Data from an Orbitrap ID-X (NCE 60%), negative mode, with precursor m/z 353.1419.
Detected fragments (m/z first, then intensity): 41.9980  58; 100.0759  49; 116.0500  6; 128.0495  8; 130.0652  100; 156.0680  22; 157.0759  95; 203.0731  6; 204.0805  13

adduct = [M-H]-
formula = C21H23ClN2O
class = Indoles and derivatives / Indoles
smiles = c12ccccc1[nH]cc2C(CNC(=O)CC(C)C)c1ccccc1Cl
